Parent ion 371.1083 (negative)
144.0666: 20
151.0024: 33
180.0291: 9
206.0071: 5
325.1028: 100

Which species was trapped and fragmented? [M+HCOO]-
Candidate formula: C15H19FN2O3S
Formula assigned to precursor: C16H20FN2O5S-
Which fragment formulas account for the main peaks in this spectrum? 325.1028 C15H18FN2O3S-, 151.0024 C8H4FS-, 144.0666 C6H10NO3-
Structure, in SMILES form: COCCC(CO)NC(=O)NCc1cc2cc(F)ccc2s1
Instrument: Bruker timsTOF Pro 2
CE: 20/40/60 eV combined
CCS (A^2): 189.4
